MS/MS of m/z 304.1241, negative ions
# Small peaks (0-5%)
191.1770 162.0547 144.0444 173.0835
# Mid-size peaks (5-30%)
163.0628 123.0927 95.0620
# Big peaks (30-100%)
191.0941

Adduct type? [M-H]-. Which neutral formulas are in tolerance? C9H22F2N3O4P (-0.7 ppm), C14H19N5OS (+1.1 ppm), C9H14F3N9 (-3.4 ppm), C14H16FN5O2 (+8.4 ppm); 28 CHNOPSFCl formulas within 10 ppm. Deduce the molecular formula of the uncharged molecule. C14H19N5OS. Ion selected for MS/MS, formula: C14H18N5OS-. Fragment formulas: 123.0927 C7H11N2-, 95.0620 C5H7N2-. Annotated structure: C1CC1(C)c1nsc(NC(=O)c2c(C)nn(CC)c2C)n1. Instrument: Bruker timsTOF Pro 2. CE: 40 eV. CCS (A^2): 181.4.
